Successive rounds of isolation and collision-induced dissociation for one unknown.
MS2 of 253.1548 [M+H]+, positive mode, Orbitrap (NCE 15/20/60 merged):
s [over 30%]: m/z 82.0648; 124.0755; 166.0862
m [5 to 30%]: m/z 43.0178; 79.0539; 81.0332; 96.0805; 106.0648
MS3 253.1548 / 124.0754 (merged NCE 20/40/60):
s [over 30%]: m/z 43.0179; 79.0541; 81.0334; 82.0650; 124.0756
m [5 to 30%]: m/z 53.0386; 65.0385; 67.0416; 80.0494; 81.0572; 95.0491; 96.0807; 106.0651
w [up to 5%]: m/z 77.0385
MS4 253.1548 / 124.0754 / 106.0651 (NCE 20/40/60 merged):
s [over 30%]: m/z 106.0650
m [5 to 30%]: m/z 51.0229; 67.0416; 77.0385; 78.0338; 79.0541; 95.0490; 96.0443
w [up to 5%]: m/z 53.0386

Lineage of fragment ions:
C13H21N2O3+, minus C6H11NO2 gives C7H10NO+, minus H2O gives C7H8N+
1. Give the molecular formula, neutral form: C13H20N2O3
2. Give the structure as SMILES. CC(=O)NCC(c1ccc(C)o1)N1CCOCC1
